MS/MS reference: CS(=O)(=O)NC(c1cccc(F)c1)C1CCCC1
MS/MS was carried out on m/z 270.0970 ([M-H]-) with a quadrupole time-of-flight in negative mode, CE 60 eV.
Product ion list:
63.9635 = 600
64.9717 = 31
75.0241 = 242
78.9863 = 999
95.0303 = 174
Ion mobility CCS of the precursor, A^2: 161.0
